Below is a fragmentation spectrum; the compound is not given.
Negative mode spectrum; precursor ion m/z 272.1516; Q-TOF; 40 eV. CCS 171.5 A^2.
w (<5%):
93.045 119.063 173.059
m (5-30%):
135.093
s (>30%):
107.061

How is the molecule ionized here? [M-H]-
What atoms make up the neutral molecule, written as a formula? C14H19N5O
Translate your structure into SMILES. c1nc(C)nc(C(C)C)c1C(=O)NCc1cnn(C)c1
